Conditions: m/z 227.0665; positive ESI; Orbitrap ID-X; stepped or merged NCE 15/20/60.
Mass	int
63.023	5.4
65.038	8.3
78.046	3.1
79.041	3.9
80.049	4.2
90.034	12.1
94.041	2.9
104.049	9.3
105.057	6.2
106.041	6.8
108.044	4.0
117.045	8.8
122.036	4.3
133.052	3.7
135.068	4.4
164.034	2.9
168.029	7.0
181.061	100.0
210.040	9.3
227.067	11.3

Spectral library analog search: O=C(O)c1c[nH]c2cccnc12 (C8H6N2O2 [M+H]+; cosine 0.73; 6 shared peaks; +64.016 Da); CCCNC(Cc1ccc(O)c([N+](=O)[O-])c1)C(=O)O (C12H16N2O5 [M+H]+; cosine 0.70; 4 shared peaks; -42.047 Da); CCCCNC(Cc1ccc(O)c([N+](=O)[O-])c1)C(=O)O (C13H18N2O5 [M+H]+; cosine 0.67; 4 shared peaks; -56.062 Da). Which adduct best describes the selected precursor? [M+H]+. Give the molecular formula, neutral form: C9H10N2O5. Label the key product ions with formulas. 210.040 C9H8NO5+; 181.061 C8H9N2O3+; 117.045 C7H5N2+; 106.041 C7H6O+; 105.057 C7H7N+; 104.049 C7H6N+; 90.034 C6H4N+; 65.038 C5H5+. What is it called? 3-Nitro-L-tyrosine. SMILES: c1cc(O)c([N+](=O)[O-])cc1CC(N)C(=O)O.
